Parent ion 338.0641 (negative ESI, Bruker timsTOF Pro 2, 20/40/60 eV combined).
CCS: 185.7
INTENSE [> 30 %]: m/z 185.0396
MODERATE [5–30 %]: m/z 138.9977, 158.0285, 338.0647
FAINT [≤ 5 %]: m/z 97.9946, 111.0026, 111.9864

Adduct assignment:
[M-H]-
Which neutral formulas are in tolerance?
C14H17N3O3S2 (+0.7 ppm), C12H18ClNO8 (-2.1 ppm), C14H12ClF2N5O (+4.5 ppm), C19H14FNO2S (-4.6 ppm); 92 CHNOPSFCl formulas within 10 ppm
Which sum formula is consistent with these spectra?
C14H17N3O3S2
Give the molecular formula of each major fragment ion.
185.0396 C7H9N2O2S-; 158.0285 C6H8NO2S-; 138.9977 C5H3N2OS-
Substructure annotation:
ester; urea; thiophene; thiazole
Which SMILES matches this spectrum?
CCOC(=O)Cc1csc(NC(=O)NCCc2cccs2)n1
